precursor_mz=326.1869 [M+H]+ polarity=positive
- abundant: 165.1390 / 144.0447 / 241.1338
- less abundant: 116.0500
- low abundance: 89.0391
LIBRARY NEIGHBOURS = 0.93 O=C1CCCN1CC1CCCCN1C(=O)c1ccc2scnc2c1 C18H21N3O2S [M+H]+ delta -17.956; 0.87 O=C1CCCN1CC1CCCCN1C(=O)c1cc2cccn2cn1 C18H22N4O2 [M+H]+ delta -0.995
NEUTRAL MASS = 325.1790
FORMULA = C19H23N3O2
SMILES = N#CCc1ccc(C(=O)N2CCCCC2CN2CCCC2=O)cc1
NAME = 2-(4-{2-[(2-oxopyrrolidin-1-yl)methyl]piperidine-1-carbonyl}phenyl)acetonitrile
INSTRUMENT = Bruker timsTOF Pro 2
COLLISION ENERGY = 40 eV
CCS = 184.1
